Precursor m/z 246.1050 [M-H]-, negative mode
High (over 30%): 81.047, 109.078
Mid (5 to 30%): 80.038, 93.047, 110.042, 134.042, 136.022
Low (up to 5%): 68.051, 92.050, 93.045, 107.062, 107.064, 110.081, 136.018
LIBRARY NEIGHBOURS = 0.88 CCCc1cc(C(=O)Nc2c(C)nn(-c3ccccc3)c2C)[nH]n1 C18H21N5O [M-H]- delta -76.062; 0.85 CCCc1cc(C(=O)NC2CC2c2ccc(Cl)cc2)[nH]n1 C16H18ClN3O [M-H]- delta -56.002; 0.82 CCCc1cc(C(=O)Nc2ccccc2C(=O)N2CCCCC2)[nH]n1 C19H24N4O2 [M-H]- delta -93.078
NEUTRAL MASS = 247.1121
CANDIDATE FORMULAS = C13H14FN3O (+0.8 ppm), C8H14F5N3 (+6.0 ppm), C13H17N3S (-8.3 ppm); 12 CHNOPSFCl formulas within 10 ppm
FORMULA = C13H14FN3O
SMILES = N(C(=O)c1cc(CCC)n[nH]1)c1ccc(F)cc1
NAME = N-(4-fluorophenyl)-3-propyl-1H-pyrazole-5-carboxamide
INSTRUMENT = Bruker timsTOF Pro 2
COLLISION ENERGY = 40 eV
CCS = 159.4
